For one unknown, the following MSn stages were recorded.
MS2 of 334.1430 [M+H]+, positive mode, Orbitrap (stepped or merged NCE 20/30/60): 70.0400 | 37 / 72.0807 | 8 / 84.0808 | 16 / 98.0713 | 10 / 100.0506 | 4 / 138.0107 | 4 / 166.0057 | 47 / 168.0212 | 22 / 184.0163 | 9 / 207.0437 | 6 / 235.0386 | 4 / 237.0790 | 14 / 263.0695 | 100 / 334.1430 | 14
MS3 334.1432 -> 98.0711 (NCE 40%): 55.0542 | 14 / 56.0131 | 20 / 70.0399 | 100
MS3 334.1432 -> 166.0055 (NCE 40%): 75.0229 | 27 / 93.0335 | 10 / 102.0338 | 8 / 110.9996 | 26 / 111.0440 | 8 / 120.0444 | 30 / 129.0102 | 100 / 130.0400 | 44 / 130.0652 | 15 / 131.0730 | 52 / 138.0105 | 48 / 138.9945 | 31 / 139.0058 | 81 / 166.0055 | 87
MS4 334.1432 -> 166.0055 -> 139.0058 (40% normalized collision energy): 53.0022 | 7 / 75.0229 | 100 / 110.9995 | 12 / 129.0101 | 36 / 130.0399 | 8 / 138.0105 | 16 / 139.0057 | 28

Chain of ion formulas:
C16H21ClN5O+ -(C12H13ClN2O)-> C4H8N3+
C16H21ClN5O+ -(C8H16N4)-> C8H5ClNO+
formula: C16H20ClN5O
smiles: CCn1ncnc1CNc1ccc(Cl)cc1C(=O)N1CCCC1
